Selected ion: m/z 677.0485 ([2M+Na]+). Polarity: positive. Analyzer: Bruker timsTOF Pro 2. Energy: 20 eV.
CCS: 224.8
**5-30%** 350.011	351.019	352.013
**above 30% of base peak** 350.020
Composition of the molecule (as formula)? C13H8F3N3O2S
